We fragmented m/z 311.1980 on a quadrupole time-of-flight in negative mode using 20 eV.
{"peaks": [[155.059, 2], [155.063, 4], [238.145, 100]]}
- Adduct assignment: [M-H]-
- Monoisotopic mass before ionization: 312.2049
- Write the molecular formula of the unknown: C16H28N2O4
- Annotate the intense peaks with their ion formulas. 238.145 C13H20NO3-
- SMILES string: CNC(=O)CC1(O)CCCN(C(=O)COCC2CCCC2)C1
